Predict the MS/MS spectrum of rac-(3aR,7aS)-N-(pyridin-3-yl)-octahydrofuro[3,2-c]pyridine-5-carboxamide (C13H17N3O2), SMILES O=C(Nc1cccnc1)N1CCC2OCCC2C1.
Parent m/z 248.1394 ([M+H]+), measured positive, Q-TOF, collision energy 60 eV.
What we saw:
#m/z|Intensity
66.0344|0.02
78.0346|0.16
79.0424|0.03
93.0455|0.10
94.0293|0.07
121.0400|1.00
CCS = 162.3
